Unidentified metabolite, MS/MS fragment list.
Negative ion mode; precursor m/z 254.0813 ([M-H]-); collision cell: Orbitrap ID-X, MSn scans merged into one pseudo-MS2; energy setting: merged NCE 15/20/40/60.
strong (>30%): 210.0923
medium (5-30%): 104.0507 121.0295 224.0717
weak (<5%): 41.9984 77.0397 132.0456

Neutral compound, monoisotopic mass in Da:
255.0895
Parent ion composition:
C15H12NO3-
Which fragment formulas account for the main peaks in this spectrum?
210.0923 C14H12NO-, 132.0456 C8H6NO-, 104.0507 C7H6N-
Formula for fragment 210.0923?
C14H12NO-
Which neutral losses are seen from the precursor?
CO2 (carbon dioxide) to 210.0923
Marker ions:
41.9984 = cyanate
What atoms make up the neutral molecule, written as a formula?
C15H13NO3
DBE:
10
Identify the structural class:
Benzoic acids and derivatives
Which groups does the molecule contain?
carboxylic acid, amide, benzene ring
Give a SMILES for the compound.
O=C(NC(C(=O)O)c1ccccc1)c1ccccc1
